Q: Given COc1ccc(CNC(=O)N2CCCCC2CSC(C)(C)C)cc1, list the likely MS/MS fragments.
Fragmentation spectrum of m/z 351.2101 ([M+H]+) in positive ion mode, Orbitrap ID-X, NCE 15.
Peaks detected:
Large (over 30%):
121.0648 [C8H9O+] 141.1022 [C7H13N2O+] 188.1469 [C10H22NS+]
Medium (5 to 30%):
158.0635 [C7H12NOS+] 261.1597 [C15H21N2O2+] 295.1476 [C15H23N2O2S+]
Small (up to 5%):
132.0842 [C6H14NS+] 351.2100 [C19H31N2O2S+]
